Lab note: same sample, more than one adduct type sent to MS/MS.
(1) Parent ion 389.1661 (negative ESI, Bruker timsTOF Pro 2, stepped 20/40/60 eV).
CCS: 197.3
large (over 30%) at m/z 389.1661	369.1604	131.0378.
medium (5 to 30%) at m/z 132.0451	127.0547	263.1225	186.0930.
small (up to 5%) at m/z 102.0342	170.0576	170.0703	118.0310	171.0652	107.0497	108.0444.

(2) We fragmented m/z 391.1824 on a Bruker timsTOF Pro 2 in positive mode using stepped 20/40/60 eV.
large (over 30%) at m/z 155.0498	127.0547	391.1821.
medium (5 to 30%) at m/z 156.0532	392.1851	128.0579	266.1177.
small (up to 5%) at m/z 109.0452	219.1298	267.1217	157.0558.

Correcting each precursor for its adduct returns 390.1734 from 389.1661 as [M-H]-; 390.1751 from 391.1824 as [M+H]+.
Q: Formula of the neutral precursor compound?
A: C24H23FN2O2
Q: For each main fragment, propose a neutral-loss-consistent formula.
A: from the [M+H]+ precursor, 266.1177 C17H16NO2+; 127.0547 C10H7+
Q: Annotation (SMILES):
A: O=C(NCc1ccccc1F)C1CCCN(C(=O)c2cccc3ccccc23)C1
